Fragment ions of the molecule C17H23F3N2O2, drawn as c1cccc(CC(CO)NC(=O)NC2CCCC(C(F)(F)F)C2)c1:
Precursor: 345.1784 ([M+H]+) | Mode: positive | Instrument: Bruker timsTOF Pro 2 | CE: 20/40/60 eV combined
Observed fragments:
# mz;INTENSITY;ion
91.054;100;C7H7+
152.108;89;
117.070;48;C9H9+
345.178;10;C17H24F3N2O2+
105.070;8;C8H9+
115.054;4;C9H7+
134.097;3;
Ion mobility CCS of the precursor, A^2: 175.2
